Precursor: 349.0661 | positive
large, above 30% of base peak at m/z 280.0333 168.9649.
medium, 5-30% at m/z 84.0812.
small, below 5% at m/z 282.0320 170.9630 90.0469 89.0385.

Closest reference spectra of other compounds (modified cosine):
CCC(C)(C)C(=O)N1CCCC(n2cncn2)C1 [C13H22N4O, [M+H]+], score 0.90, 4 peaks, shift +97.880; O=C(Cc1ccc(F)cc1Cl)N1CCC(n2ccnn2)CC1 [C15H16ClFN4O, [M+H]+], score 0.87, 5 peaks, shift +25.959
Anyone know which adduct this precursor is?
[M+H]+
Give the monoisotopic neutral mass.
348.0586
What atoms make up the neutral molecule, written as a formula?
C15H17BrN4O
What's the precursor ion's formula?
C15H18BrN4O+
Enter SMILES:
O=C(Cc1ccccc1Br)N1CCCC1Cn1ccnn1
MS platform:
Bruker timsTOF Pro 2
Collision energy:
stepped 20/40/60 eV
Collision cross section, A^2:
240.8
